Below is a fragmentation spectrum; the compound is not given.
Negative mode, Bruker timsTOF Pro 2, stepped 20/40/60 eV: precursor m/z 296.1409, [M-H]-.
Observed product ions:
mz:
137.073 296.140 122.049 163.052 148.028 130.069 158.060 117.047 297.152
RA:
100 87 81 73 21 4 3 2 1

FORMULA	C17H19N3O2
GROUPS	urea, benzene ring, pyridine
SMILES	Cc1cc(=O)n(C)cc1NC(=O)N1CCc2ccccc2C1
